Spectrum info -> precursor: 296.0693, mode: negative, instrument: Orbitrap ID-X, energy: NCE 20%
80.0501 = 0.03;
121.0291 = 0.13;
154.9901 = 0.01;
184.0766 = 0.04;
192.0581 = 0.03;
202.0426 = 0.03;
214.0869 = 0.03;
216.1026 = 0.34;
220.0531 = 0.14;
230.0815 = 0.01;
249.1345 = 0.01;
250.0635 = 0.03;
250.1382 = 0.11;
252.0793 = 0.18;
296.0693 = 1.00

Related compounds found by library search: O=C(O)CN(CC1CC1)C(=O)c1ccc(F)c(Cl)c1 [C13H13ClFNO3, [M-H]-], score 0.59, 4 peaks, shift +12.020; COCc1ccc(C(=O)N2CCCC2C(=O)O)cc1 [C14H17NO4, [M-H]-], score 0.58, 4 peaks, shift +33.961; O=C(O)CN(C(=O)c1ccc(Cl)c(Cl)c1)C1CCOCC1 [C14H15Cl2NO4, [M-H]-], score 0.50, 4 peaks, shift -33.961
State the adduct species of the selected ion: [M-H]-
Exact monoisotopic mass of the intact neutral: 297.0768
Neutral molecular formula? C14H16ClNO4
Which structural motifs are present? carboxylic acid, amide, methoxy, benzene ring, piperidine, aryl chloride
What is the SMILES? COC1CCN(C(=O)c2ccc(C(=O)O)cc2Cl)CC1
